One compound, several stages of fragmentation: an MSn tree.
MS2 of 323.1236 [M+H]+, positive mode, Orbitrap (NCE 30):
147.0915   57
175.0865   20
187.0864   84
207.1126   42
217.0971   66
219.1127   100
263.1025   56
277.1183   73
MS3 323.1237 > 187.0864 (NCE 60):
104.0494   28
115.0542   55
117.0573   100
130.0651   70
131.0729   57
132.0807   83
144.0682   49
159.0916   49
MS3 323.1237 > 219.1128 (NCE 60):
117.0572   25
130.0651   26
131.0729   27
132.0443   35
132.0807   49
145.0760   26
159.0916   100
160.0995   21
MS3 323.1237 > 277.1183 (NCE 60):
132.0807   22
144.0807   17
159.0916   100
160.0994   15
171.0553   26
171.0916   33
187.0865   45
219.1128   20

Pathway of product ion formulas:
C15H19N2O6+ -(C4H8O5)-> C11H11N2O+
C15H19N2O6+ -(C3H4O4)-> C12H15N2O2+
C15H19N2O6+ -(CH2O2)-> C14H17N2O4+
Q: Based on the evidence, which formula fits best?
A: C15H18N2O6
Q: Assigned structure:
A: C(=O)(COCC(=O)O)Nc1ccc2c(c1)CCCN2C(=O)OC
